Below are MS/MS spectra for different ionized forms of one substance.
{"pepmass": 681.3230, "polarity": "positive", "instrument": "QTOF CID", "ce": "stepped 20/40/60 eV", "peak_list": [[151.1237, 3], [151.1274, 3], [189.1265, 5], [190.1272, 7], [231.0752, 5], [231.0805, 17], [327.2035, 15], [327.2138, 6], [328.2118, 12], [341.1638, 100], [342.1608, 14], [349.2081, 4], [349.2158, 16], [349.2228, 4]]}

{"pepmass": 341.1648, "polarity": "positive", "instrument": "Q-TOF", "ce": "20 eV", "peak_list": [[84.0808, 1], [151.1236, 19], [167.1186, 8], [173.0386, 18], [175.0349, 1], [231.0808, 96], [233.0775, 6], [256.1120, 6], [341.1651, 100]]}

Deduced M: 340.1579 from 681.3230 as [2M+H]+; 340.1575 from 341.1648 as [M+H]+.
formula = C15H24N4O3S
fragments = from the [2M+H]+ precursor, 341.1638 C15H25N4O3S+, 151.1237 C9H15N2+
smiles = C1CCN(C2CCCN(S(=O)(=O)c3c(C)nn(C)c3C)C2)C1=O
name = 1-{1-[(1,3,5-trimethyl-1H-pyrazol-4-yl)sulfonyl]piperidin-3-yl}pyrrolidin-2-one
